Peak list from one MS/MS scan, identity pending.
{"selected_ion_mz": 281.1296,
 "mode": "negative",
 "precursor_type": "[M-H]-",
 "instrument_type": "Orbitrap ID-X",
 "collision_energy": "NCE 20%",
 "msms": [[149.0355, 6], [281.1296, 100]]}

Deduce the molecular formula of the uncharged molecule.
C17H18N2O2
Resolved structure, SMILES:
CC1(c2ccccc2)CC1C(=O)NCc1cncc(O)c1
